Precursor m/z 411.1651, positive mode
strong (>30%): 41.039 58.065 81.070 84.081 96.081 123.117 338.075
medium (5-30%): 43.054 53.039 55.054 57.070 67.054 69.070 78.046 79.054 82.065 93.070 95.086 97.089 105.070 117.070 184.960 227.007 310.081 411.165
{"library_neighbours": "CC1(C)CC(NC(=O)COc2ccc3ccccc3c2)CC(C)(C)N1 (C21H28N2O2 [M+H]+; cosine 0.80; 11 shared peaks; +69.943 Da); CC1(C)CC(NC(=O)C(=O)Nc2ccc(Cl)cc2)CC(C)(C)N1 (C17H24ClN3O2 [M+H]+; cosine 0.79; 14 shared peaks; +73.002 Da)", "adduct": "[M+H]+", "formula": "C20H31BrN2O2", "precursor_ion": "C20H32BrN2O2+", "fragments": "84.081 C5H10N+; 81.070 C6H9+; 58.065 C3H8N+", "diagnostic_ions": "84.081 = tetrahydropyridinium (piperidine type)", "smiles": "CC(C)c1ccc(OCC(=O)NC2CC(C)(C)NC(C)(C)C2)c(Br)c1", "instrument": "Orbitrap ID-X, MSn scans merged into one pseudo-MS2", "collision_energy": "merged NCE 20/30/40/60"}
